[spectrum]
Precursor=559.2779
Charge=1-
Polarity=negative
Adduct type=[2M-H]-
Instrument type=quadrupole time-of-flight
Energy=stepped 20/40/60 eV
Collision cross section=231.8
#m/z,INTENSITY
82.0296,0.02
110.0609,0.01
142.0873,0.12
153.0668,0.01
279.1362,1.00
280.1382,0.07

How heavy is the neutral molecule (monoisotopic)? 280.1423
Top-ranked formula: C14H20N2O4
Top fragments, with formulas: 279.1362 C14H19N2O4-, 142.0873 C7H12NO2-
In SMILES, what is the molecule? Cc1cc(CCC(=O)N2CCC(CC(=O)O)CC2)no1
